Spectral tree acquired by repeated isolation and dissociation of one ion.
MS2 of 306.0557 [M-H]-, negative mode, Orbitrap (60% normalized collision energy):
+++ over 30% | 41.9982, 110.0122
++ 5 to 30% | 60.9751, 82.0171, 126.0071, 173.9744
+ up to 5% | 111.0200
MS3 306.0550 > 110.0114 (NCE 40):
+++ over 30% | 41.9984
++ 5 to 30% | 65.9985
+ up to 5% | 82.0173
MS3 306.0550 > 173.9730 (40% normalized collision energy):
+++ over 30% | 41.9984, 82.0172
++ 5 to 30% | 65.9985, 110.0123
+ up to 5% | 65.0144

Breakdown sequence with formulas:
C13H12N3O4S- -(C9H10NO2S)-> C4H2N2O2-
C13H12N3O4S- -(C9H10N)-> C4H2N2O4S-
Question: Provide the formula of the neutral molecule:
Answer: C13H13N3O4S
Question: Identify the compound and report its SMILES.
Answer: c1cccc2c1CN(S(=O)(=O)c1c[nH]c(=O)[nH]c1=O)CC2
